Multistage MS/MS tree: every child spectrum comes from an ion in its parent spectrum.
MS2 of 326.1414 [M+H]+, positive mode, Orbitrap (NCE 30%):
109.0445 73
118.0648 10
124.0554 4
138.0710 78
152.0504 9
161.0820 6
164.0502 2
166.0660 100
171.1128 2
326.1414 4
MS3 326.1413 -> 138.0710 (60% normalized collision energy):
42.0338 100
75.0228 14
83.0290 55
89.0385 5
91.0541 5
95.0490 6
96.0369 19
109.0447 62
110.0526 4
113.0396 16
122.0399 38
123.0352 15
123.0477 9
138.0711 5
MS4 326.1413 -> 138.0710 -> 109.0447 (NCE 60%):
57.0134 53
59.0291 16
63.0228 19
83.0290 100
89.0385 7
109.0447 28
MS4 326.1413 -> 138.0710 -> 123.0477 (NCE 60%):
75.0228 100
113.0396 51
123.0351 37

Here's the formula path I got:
C17H17FN5O+ -(C9H8N4O)-> C8H9FN+ -(CH3N)-> C7H6F+
C17H17FN5O+ -(C9H8N4O)-> C8H9FN+ -(CH3)-> C7H6FN+
{"formula": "C17H16FN5O", "smiles": "Cc1ccc(-c2nnn(CC(=O)N(C)c3ccc(F)cc3)n2)cc1"}
